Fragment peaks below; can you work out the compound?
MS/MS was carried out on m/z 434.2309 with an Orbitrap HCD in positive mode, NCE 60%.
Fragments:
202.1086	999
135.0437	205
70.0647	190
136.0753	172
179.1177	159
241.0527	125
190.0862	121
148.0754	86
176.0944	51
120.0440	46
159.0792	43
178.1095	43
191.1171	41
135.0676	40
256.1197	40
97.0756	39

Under [M+H]+, neutral M equals 434.2309 - 1.0073 = 433.2236 Da.
Filtering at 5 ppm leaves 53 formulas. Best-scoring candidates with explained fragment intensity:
C20H28FN7O3 -0.3 ppm, 95%
C21H32N5O3P -1.5 ppm, 100%
C23H27N7O2 +2.3 ppm, 100%
Rather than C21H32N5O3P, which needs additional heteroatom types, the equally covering C23H27N7O2 is selected (+2.3 ppm, RDBE 14).
Interpreting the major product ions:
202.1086 C10H12N5+, loss of C13H16N2O2
190.0862 C11H12NO2+, loss of C12H16N6
179.1177 C10H15N2O+, loss of C13H13N5O
176.0944 C10H12N2O+, loss of C13H16N5O
148.0754 C9H10NO+, loss of C14H18N6O
136.0753 C8H10NO+, loss of C15H18N6O
70.0647 C4H8N+, loss of C19H20N6O2
Which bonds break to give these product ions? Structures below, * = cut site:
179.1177 *N1CCN(c2ccc(O)cc2)CC1
176.0944 *N1CCN(c2ccc(O)cc2)CC1
Correct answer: n1cnc(N2CC(C(=O)N3CCN(c4ccc(O)cc4)CC3)C2)cc1-n1nc(C)cc1C with formula C23H27N7O2
